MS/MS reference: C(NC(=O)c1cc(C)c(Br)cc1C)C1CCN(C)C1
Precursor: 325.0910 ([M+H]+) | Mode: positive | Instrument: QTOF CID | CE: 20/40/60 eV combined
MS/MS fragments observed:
78.047 | 17 / 103.055 | 28 / 104.062 | 73 / 182.981 | 43 / 210.976 | 100 / 325.092 | 79
Ion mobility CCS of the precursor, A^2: 172.3
